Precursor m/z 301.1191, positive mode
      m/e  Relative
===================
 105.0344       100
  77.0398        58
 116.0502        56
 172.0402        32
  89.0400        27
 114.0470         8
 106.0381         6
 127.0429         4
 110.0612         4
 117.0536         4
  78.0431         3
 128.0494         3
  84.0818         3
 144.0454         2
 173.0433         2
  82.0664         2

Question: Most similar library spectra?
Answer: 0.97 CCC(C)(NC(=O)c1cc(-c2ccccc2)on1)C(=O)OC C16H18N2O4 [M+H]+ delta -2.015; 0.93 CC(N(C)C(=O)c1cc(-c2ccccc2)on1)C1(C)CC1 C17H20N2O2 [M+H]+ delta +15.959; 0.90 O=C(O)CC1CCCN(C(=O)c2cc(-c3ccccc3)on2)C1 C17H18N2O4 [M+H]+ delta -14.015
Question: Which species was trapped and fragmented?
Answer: [M+H]+
Question: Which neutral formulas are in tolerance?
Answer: C16H16N2O4 (+2.7 ppm), C14H13FN6O (-5.5 ppm), C17H17FN2S (+7.2 ppm), C15H19F2O2P (+9.2 ppm); 41 CHNOPSFCl formulas within 10 ppm
Question: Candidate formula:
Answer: C16H16N2O4
Question: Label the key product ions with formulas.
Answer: 172.0402 C10H6NO2+, 127.0429 C9H5N+, 116.0502 C8H6N+, 110.0612 C6H8NO+, 77.0398 C6H5+
Question: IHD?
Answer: 10
Question: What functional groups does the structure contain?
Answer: carboxylic acid; amide; benzene ring; piperidine
Question: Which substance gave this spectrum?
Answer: (2R)-1-(5-phenyl-1,2-oxazole-3-carbonyl)piperidine-2-carboxylic acid
Question: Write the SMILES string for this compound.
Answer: O=C(c1cc(-c2ccccc2)on1)N1CCCCC1C(=O)O
Question: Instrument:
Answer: Bruker timsTOF Pro 2
Question: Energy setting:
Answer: 60 eV
Question: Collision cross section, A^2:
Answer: 171.1
